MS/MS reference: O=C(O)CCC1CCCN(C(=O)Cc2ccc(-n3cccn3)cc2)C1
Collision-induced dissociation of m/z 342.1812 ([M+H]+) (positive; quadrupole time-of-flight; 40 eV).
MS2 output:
Abundant (> 30 %) at m/z 96.081 140.107 157.077 158.118 185.071.
Low abundance (≤ 5 %) at m/z 95.086 128.062 130.065.
CCS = 170.2
